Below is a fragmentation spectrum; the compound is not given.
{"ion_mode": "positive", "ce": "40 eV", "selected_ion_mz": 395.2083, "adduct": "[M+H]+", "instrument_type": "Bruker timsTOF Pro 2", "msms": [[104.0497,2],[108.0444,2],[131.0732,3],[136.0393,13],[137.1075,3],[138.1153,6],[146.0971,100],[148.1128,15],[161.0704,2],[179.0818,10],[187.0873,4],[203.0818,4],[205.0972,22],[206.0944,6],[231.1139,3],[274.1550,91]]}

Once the [M+H]+ adduct is accounted for, M = 395.2083 - 1.0073 = 394.2010 Da.
Entry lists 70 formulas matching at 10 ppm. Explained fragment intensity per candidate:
C15H26N10OS -0.4 ppm, 100%
C22H26N4O3 +1.4 ppm, 100%
C19H27FN4O4 -1.5 ppm, 100%
Equal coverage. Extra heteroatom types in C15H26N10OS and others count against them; C22H26N4O3 stands (+1.4 ppm, RDBE 12).
Fragment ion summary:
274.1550 C15H20N3O2+, loss of C7H7NO
205.0972 C11H13N2O2+, loss of C11H14N2O
179.0818 C9H11N2O2+, loss of C13H16N2O
148.1128 C10H14N+, loss of C12H13N3O3
146.0971 C10H12N+, loss of C12H15N3O3
138.1153 C8H14N2+, loss of C14H13N2O3
136.0393 C7H6NO2+, loss of C15H21N3O
Structural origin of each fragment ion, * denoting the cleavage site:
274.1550 *CCCC(*)N1CCN(C(=O)c2ccn(C)c(=O)c2)CC1
205.0972 *CCN(CC*)C(=O)c1ccn(C)c(=O)c1
136.0393 *C(=O)c1ccn(C)c(=O)c1
Correct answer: Cn1ccc(C(=O)N2CCN(C3CCCN(c4ccccc4)C3=O)CC2)cc1=O with formula C22H26N4O3
